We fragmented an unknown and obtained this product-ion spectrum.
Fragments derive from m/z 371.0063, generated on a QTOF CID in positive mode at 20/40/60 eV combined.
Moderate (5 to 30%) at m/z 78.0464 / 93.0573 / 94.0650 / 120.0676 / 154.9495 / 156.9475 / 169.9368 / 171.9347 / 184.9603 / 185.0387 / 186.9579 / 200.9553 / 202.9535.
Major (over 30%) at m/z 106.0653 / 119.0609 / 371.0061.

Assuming [M+H]+, what neutral mass results? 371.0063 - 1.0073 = 369.9990 Da.
The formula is C14H15BrN2O3S (+0.9 ppm, RDBE 8).
Proposed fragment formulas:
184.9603 C7H6BrO+, loss of C7H10N2O2S
154.9495 C6H4Br+, loss of C8H12N2O3S
119.0609 C7H7N2+, loss of C7H9BrO3S
106.0653 C7H8N+, loss of C7H8BrNO3S
78.0464 C6H6+, loss of C8H10BrN2O3S
For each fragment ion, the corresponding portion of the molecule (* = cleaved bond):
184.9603 *c1ccc(OC)c(Br)c1
154.9495 *c1ccc(*)c(Br)c1
119.0609 *NCCc1ccccn1
106.0653 *CCc1ccccn1
Formula C14H15BrN2O3S - structure COc1ccc(S(=O)(=O)NCCc2ccccn2)cc1Br.
